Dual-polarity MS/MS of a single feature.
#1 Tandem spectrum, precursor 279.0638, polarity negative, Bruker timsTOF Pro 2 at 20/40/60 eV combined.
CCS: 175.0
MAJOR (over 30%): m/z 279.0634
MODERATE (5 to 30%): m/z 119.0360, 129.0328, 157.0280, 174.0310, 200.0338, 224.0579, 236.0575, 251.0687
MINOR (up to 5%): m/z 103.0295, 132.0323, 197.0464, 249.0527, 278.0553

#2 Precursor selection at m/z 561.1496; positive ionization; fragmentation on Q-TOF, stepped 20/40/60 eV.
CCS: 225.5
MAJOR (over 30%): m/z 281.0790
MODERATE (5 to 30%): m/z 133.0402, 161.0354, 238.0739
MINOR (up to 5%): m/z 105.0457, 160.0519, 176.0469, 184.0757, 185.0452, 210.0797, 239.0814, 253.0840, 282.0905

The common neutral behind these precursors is 280.0711 from 279.0638 as [M-H]-; 280.0712 from 561.1496 as [2M+H]+.
Which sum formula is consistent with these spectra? C13H8N6O2. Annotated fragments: from the [M-H]- precursor, 251.0687 C12H7N6O-, 200.0338 C9H4N4O2-, 119.0360 C5H3N4-. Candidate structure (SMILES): O=c1[nH]c2cccc(-c3nc(-c4ccncn4)no3)c2[nH]1. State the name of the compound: 4-[3-(pyrimidin-4-yl)-1,2,4-oxadiazol-5-yl]-2,3-dihydro-1H-1,3-benzodiazol-2-one.
